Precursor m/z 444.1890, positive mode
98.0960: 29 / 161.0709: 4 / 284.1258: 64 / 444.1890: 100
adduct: [M+H]+
candidate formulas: C24H24F3N3O2 (-0.8 ppm), C14H30F5N5OS2 (+1.2 ppm), C17H31ClFN3O7 (-3.9 ppm); 81 CHNOPSFCl formulas within 5 ppm
formula: C24H24F3N3O2
fragments: 284.1258 C15H17F3NO+; 161.0709 C9H9N2O+; 98.0960 C6H12N+
smiles: Cc1nc2ccccc2c(=O)n1CC1CCN(C(=O)Cc2cccc(C(F)(F)F)c2)CC1
instrument: Orbitrap ID-X
collision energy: 20% (normalized)
